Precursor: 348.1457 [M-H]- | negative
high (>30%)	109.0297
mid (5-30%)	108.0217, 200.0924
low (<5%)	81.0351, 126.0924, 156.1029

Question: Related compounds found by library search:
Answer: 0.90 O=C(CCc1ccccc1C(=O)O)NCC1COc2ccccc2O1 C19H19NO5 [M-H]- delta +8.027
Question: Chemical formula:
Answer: C18H23NO6
Question: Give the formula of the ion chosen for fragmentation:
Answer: C18H22NO6-
Question: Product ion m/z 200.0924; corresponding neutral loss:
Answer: C9H8O2
Question: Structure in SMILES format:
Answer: CCCN(CC1COc2ccccc2O1)C(=O)C1CCC(C(=O)O)O1
Question: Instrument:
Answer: Bruker timsTOF Pro 2
Question: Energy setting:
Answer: 40 eV
Question: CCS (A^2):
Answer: 183.5
